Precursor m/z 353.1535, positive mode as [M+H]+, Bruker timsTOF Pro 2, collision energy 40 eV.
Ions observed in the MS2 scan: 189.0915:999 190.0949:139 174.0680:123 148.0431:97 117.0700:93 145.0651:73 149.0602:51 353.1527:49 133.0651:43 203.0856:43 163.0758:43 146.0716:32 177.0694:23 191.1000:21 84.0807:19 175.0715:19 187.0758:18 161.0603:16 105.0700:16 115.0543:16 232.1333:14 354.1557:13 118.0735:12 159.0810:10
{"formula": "C17H24N2O4S", "groups": "tertiary amine; sulfonamide; benzene ring; pyrrolidine", "smiles": "c1cc2c(c(C3CCCN3CCN3CCCS3(=O)=O)c1)OCCO2"}
